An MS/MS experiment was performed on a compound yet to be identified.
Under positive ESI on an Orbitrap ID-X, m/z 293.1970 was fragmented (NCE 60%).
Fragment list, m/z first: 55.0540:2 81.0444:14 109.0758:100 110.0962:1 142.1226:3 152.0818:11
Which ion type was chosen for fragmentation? [M+H]+. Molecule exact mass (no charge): 292.1899. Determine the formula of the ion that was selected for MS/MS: C15H25N4O2+. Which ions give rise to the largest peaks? 152.0818 C7H10N3O+; 109.0758 C6H9N2+; 81.0444 C4H5N2+. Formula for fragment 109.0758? C6H9N2+. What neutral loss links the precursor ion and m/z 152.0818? C8H15NO. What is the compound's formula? C15H24N4O2. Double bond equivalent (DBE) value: 6. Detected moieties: urea; pyrrolidine; imidazole. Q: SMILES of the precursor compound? CCn1ccnc1CNC(=O)N1CC(C)(C)C2COCC21.
